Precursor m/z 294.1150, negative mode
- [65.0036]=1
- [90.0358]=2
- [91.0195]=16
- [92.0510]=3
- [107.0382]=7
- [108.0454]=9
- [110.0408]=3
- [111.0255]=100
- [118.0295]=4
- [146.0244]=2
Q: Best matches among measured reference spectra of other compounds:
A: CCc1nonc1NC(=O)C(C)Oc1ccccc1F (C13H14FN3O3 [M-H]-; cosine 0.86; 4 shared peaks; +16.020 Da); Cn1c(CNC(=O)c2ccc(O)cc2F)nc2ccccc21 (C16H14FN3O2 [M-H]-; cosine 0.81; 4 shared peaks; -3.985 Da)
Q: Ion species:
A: [M-H]-
Q: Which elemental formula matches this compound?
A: C15H18FNO4
Q: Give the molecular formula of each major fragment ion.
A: 111.0255 C6H4FO-; 108.0454 C6H6NO-; 107.0382 C6H5NO-; 92.0510 C6H6N-
Q: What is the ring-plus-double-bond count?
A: 7
Q: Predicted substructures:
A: carboxylic acid, amide, benzene ring, pyrrolidine, aryl fluoride
Q: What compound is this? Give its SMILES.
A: CCC(Oc1ccccc1F)C(=O)N1CCC(C(=O)O)C1
Q: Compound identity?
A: 1-[2-(2-fluorophenoxy)butanoyl]pyrrolidine-3-carboxylic acid
Q: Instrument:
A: Bruker timsTOF Pro 2
Q: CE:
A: 60 eV
Q: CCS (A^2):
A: 169.6
